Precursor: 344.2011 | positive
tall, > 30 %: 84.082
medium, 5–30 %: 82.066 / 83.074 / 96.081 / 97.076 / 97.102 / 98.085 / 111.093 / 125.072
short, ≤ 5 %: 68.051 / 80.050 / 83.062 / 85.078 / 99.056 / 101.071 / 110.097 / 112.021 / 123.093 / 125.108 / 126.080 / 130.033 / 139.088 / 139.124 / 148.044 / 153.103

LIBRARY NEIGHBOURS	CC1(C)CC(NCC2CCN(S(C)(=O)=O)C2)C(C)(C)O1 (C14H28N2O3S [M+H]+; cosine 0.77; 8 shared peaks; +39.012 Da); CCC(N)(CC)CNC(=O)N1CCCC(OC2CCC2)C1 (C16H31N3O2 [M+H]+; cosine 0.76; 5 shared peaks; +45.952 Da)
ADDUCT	[M+H]+
NEUTRAL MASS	343.1930
FORMULA	C16H29N3O3S
FRAGMENTS	125.072 C6H9N2O+, 111.093 C6H11N2+, 98.085 C5H10N2+, 97.102 C7H13+, 97.076 C5H9N2+, 84.082 C5H10N+, 83.074 C5H9N+, 82.066 C5H8N+
SMILES	O=C1CNCCN1C1CCCN(S(=O)(=O)CC2CCCCC2)C1
INSTRUMENT	Bruker timsTOF Pro 2
COLLISION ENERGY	60 eV
CCS	182.5
